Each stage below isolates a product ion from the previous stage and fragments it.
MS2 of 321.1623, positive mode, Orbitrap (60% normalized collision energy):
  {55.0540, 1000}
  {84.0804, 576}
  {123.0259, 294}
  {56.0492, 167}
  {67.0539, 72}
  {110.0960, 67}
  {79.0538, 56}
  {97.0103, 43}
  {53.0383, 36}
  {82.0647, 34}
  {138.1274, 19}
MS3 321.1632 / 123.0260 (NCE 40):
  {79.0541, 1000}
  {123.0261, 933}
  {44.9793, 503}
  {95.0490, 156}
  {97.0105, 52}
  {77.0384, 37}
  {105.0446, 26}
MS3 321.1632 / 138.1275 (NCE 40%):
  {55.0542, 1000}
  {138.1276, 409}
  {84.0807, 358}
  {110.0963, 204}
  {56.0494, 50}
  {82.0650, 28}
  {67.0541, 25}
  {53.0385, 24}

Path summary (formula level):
C17H25N2O2S+, minus C10H18N2O2 gives C7H7S+
C17H25N2O2S+, minus C8H9NO2S gives C9H16N+
1. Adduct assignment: [M+H]+
2. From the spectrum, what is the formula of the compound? C17H24N2O2S
3. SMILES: O=C(NC1CC1c1ccsc1)N1CCC(OC2CCC2)CC1
